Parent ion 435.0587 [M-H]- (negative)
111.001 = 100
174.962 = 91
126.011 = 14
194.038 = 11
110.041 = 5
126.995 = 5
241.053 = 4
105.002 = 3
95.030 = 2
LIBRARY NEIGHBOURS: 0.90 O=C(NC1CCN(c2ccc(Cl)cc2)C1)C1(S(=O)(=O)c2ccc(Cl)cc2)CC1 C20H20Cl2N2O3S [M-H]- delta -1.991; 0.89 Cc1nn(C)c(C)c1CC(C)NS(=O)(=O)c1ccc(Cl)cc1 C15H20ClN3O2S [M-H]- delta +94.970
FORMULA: C20H18ClFN2O4S
PRECURSOR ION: C20H17ClFN2O4S-
SMILES: O=C1CC(NC(=O)C2(S(=O)(=O)c3ccc(Cl)cc3)CC2)CN1c1ccccc1F
NAME: 1-(4-chlorobenzenesulfonyl)-N-[1-(2-fluorophenyl)-5-oxopyrrolidin-3-yl]cyclopropane-1-carboxamide
INSTRUMENT: Bruker timsTOF Pro 2
COLLISION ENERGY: 60 eV
CCS: 194.4
